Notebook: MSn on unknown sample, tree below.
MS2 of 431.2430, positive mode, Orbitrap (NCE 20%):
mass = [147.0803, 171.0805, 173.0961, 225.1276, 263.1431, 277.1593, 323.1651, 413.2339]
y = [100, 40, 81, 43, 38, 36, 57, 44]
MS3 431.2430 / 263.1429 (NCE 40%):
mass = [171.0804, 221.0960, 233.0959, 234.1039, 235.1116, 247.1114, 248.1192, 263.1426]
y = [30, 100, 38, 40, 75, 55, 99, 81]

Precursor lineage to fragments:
C25H35O6+, minus C6H16O5 gives C19H19O+
Adduct	[M+H]+
Formula	C25H34O6
Smiles	CCCC1OC2CC3C4CCC5=CC(=O)C=CC5(C)C4C(O)CC3(C)C2(C(=O)CO)O1
Name	budesonide
